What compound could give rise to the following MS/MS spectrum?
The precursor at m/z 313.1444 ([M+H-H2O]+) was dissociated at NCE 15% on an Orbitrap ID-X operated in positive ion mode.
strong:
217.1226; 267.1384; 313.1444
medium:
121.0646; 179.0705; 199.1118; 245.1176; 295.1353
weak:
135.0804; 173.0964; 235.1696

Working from [M+H-H2O]+: M = 313.1444 + 17.0033 = 330.1477 Da.
27 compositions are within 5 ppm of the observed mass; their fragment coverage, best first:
C19H22O5 +2.9 ppm, 93%
C12H22N6O3S +0.8 ppm, 90%
C9H20F2N6O5 +4.1 ppm, 87%
For C19H22O5, m/z 199.1118 corresponds to C14H15O+; C12H22N6O3S offers no such fragment.
C19H22O5 accounts for the largest share of fragment intensity and is selected (+2.9 ppm, RDBE 9).
Assign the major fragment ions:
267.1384 C18H19O2+, loss of formic acid (or H2O + CO) (CH2O2)
245.1176 C15H17O3+, loss of C4H4O
217.1226 C14H17O2+, loss of C5H4O2
199.1118 C14H15O+, loss of C5H6O3
179.0705 C10H11O3+, loss of C9H10O
173.0964 C12H13O+, loss of C7H8O3
121.0646 C8H9O+, loss of C11H12O3
NP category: Terpenoids; Diterpenoids; Colensane and Clerodane diterpenoids
In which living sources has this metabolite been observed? Croton schiedeanus
Structure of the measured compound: 5'-(furan-3-yl)-4a-hydroxy-4,7-dimethylspiro[5,6,7,8a-tetrahydro-1H-naphthalene-8,3'-oxolane]-2,2'-dione, C19H22O5, CC1=CC(=O)CC2C1(O)CCC(C)C21CC(c2ccoc2)OC1=O.
